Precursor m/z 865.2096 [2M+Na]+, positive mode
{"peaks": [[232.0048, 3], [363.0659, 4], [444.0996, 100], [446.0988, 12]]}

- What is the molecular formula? C22H19N3O4S
- State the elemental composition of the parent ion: C44H38N6NaO8S2+
- Instrument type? Bruker timsTOF Pro 2
- Energy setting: 20/40/60 eV combined
- CCS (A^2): 281.7
